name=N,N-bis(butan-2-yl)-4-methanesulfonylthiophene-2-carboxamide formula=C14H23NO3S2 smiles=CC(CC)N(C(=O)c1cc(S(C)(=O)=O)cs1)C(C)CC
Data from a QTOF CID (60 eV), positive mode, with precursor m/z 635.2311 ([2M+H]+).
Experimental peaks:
LARGE, 30-100% at m/z 205.994 [C6H8NO3S2+] / 262.057 [C10H16NO3S2+].
MEDIUM, 5-30% at m/z 162.988 [C5H7O2S2+] / 187.984 [C6H6NO2S2+] / 188.967 [C6H5O3S2+].
SMALL, 0-5% at m/z 128.016 / 184.079 [C9H14NOS+].
